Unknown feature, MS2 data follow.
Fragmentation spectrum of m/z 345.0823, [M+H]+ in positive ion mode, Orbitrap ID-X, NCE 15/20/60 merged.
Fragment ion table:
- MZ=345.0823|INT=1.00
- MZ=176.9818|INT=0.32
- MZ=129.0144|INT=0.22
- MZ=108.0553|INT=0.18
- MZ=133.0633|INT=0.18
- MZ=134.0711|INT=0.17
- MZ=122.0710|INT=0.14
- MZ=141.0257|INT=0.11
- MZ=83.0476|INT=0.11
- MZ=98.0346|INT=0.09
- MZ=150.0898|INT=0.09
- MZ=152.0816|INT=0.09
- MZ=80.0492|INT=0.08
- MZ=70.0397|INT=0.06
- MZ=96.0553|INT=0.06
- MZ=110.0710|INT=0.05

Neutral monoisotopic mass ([M+H]+): 345.0823 - 1.0073 = 344.0750 Da
Accurate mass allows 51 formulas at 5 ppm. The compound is C13H14F2N4O3S (-1.3 ppm, 8 rings plus double bonds).
Observed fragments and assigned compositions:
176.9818 C6H3F2O2S+, loss of C7H12N4O
134.0711 C7H8N3+, loss of C6H7F2NO3S
133.0633 C7H7N3+, loss of C6H8F2NO3S
122.0710 C6H8N3+, loss of C7H7F2NO3S
108.0553 C5H6N3+, loss of C8H9F2NO3S
Thus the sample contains 2,4-difluoro-N-{[(2R,5S)-5-(1H-1,2,4-triazol-5-yl)oxolan-2-yl]methyl}benzene-1-sulfonamide (C13H14F2N4O3S), drawn as O=S(=O)(NCC1CCC(c2ncn[nH]2)O1)c1ccc(F)cc1F.
